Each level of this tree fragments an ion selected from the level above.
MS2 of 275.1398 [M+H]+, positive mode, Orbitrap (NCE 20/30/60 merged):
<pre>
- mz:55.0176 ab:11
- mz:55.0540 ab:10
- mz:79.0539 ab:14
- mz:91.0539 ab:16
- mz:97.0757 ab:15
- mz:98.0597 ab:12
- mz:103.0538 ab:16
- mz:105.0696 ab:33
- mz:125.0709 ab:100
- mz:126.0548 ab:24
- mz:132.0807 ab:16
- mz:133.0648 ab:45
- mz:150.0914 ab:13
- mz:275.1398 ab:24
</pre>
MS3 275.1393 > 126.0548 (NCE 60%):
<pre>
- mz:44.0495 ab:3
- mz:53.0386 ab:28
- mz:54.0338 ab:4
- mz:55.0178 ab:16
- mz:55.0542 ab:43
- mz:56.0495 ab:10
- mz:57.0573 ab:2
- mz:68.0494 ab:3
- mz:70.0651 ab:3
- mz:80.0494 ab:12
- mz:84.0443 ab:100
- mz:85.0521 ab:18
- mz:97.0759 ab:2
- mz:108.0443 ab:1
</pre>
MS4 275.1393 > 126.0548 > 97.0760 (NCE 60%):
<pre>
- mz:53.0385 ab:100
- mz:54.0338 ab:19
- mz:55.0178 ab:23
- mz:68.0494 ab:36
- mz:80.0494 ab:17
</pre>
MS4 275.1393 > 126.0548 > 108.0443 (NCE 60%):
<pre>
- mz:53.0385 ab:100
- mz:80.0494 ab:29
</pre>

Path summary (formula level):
C15H19N2O3+ -(C9H11NO)-> C6H8NO2+ -(H2O)-> C6H6NO+
Q: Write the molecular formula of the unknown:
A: C15H18N2O3
Q: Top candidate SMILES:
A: O=C(CC1CCNC1=O)NC1(c2ccccc2)COC1
